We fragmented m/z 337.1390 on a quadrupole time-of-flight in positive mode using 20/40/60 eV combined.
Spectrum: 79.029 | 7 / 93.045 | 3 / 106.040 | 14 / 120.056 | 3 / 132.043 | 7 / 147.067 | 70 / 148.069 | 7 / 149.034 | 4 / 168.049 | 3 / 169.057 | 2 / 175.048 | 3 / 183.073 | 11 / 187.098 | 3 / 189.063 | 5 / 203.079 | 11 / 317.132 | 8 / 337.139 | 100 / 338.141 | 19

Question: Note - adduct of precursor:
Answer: [M+H]+
Question: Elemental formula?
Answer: C15H15F3N6
Question: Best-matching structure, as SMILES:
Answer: CN(CC1CCc2nc(C(F)(F)F)cn2C1)c1nccnc1C#N
